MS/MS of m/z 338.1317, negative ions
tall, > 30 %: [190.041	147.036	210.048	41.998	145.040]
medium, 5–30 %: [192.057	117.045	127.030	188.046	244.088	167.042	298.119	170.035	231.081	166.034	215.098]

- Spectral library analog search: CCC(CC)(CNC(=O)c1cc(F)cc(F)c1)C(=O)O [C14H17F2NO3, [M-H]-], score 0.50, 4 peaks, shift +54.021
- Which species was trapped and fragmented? [M-H]-
- Neutral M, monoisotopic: 339.1394
- What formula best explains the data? C16H19F2N3O3
- Notable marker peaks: 41.998 = cyanate
- Which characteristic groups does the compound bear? amide; alcohol; benzene ring; imidazole
- Putative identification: 2-(difluoromethyl)-N-[4-(2-hydroxyethyl)oxan-4-yl]-1H-1,3-benzodiazole-4-carboxamide
- Structure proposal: O=C(NC1(CCO)CCOCC1)c1cccc2[nH]c(C(F)F)nc12
- Instrument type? Orbitrap ID-X
- Energy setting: NCE 60
